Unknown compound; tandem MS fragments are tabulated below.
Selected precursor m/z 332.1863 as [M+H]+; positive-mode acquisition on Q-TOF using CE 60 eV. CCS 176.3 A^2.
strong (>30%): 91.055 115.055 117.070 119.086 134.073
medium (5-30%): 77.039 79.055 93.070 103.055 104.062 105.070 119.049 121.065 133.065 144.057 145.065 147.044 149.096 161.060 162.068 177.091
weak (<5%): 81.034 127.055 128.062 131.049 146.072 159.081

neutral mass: 331.1784
precursor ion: C19H26NO4+
fragments: 134.073 C9H10O+; 119.086 C9H11+; 117.070 C9H9+; 115.055 C9H7+; 91.055 C7H7+
diagnostic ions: 91.055 = benzyl/tropylium
formula: C19H25NO4
rdbe: 8
groups: methoxy; tertiary amine; benzene ring; furan
smiles: COCCN(Cc1ccco1)Cc1cc(OC)cc2c1OC(C)C2
